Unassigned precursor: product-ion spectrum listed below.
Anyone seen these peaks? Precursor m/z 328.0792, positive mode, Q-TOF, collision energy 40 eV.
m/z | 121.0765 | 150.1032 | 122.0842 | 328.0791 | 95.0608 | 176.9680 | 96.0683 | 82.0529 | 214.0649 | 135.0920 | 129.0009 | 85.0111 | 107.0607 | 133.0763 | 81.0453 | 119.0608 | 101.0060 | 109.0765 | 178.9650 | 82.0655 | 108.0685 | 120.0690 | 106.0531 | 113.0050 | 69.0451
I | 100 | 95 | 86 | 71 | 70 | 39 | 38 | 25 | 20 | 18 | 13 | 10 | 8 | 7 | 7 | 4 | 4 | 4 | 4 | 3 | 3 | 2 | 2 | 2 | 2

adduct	[M+H]+
neutral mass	327.0711
precursor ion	C13H18N3O3S2+
formula	C13H17N3O3S2
rdbe	7
groups	methoxy, sulfonamide, thiophene, imidazole
smiles	COc1ccsc1S(=O)(=O)NCC1CCc2nccn2C1
name	N-({5H,6H,7H,8H-imidazo[1,2-a]pyridin-6-yl}methyl)-3-methoxythiophene-2-sulfonamide
